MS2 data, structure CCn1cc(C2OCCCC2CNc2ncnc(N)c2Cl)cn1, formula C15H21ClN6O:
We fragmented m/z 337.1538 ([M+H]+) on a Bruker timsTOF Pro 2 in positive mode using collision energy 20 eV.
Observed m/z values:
149.1077: 14 [C9H13N2+]
157.0278: 46 [C5H6ClN4+]
175.1231: 5 [C11H15N2+]
181.1338: 100 [C10H17N2O+]
193.1339: 67 [C11H17N2O+]
337.1543: 32 [C15H22ClN6O+]
